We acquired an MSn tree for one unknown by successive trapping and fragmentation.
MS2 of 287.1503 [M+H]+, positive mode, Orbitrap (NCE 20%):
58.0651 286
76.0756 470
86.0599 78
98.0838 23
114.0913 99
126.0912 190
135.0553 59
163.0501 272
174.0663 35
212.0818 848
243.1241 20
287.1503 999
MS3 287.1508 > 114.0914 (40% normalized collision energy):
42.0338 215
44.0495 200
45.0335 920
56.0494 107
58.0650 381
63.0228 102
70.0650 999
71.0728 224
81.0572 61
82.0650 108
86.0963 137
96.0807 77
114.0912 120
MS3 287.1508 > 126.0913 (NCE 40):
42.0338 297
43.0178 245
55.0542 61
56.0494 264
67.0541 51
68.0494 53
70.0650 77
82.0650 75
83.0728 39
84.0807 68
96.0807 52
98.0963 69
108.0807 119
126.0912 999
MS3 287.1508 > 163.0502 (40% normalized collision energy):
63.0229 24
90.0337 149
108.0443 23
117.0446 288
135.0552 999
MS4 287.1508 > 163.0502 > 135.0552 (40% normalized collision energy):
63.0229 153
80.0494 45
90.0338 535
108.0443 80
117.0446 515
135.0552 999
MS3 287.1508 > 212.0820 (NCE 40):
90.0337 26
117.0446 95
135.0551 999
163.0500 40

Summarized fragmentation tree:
C15H19N4O2+ -(C9H7N3O)-> C6H12NO+
C15H19N4O2+ -(C8H7N3O)-> C7H12NO+
C15H19N4O2+ -(C3H9NO)-> C12H10N3O+
FORMULA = C15H18N4O2
SMILES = C(=O)(c1ccc(C#N)c(C)n1)N1CC2OCCN(C)C2C1
